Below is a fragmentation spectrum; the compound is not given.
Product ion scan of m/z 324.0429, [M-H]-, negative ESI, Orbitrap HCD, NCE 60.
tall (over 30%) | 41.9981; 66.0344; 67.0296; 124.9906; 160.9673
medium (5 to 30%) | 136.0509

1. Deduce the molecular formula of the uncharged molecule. C13H13Cl2N5O
2. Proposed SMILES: c1(Cl)cc(Cl)cnc1N1CCN(C(=O)c2ccn[nH]2)CC1
